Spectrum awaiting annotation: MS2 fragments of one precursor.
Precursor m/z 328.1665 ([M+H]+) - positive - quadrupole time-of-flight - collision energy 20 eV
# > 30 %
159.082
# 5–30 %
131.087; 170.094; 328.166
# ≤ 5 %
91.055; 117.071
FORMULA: C18H21N3O3
SMILES: c1cccc(CC2(C(=O)N3CCOC(c4nnc(C)o4)C3)CC2)c1
NAME: 4-(1-benzylcyclopropanecarbonyl)-2-(5-methyl-1,3,4-oxadiazol-2-yl)morpholine
